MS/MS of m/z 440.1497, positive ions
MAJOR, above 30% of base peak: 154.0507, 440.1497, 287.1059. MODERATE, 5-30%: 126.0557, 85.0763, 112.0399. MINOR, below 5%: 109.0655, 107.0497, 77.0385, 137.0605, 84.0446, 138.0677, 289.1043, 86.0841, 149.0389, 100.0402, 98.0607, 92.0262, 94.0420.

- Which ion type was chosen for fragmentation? [M+H]+
- MolecularFormula: C19H25N3O7S
- For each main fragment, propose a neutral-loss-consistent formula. 287.1059 C12H19N2O4S+; 154.0507 C7H8NO3+; 126.0557 C6H8NO2+
- Which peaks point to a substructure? 77.0385 = phenyl
- Does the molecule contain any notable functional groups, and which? amide; imide; methoxy; sulfonamide; benzene ring; piperazine
- SMILES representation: COc1ccc(OC)c(S(=O)(=O)N2CCN(C(=O)CCN3C(=O)CCC3=O)CC2)c1
- Which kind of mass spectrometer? Bruker timsTOF Pro 2
- CE: 20/40/60 eV combined
- CCS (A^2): 193.6
